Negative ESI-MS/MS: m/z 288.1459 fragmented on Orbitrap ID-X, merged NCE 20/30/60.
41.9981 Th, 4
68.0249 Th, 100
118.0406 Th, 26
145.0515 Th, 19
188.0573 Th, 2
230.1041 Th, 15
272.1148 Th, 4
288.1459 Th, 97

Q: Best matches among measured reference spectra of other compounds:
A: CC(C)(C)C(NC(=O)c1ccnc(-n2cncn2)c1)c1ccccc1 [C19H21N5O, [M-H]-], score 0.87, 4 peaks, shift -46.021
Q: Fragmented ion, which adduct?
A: [M-H]-
Q: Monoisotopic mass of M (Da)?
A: 289.1539
Q: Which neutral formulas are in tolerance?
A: C11H23ClF3N3 (-0.3 ppm), C14H27NOS2 (-0.8 ppm), C13H23NO6 (+2.2 ppm), C14H19N5O2 (-2.4 ppm); 6 CHNOPSFCl formulas within 5 ppm
Q: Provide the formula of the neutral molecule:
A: C14H19N5O2
Q: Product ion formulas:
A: 230.1041 C11H12N5O-, 145.0515 C7H5N4-, 68.0249 C2H2N3-
Q: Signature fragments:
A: 41.9981 = cyanate
Q: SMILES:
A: CC(C)(O)C(C)(C)NC(=O)c1ccc(-n2cncn2)nc1
